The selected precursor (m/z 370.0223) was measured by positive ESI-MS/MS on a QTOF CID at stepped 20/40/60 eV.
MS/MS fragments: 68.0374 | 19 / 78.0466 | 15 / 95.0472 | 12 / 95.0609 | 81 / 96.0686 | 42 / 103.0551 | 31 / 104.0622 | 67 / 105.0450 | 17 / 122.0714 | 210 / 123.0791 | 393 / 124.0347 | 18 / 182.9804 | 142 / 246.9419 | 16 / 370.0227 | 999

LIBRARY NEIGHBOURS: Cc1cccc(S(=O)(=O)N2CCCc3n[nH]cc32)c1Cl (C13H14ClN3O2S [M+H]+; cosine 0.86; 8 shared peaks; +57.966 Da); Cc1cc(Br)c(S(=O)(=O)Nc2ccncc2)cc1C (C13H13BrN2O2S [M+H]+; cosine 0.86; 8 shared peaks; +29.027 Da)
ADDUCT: [M+H]+
FORMULA: C14H16BrN3O2S
GROUPS: sulfonamide, benzene ring, pyrazole, aryl bromide
SMILES: Cc1cc(S(=O)(=O)N2CCCc3n[nH]cc32)c(C)cc1Br
